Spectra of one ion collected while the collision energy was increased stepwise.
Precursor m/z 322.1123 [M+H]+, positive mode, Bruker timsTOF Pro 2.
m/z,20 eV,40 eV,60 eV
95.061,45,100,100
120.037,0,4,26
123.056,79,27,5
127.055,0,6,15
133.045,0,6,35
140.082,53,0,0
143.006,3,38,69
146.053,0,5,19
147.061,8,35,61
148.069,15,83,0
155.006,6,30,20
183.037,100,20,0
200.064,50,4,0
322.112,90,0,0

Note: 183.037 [C10H9ClF+] is the top peak at low CE, replaced by 95.061 [C5H7N2+] once the energy is high.
1. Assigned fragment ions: 200.064 C10H12ClFN+; 183.037 C10H9ClF+; 155.006 C8H5ClF+; 148.069 C10H9F+; 147.061 C10H8F+; 146.053 C10H7F+; 143.006 C7H5ClF+; 140.082 C6H10N3O+
2. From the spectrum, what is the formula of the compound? C16H17ClFN3O
3. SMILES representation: Cc1cc(CC(=O)NCC2(c3ccc(F)cc3Cl)CC2)n[nH]1
4. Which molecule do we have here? N-{[1-(2-chloro-4-fluorophenyl)cyclopropyl]methyl}-2-(5-methyl-1H-pyrazol-3-yl)acetamide
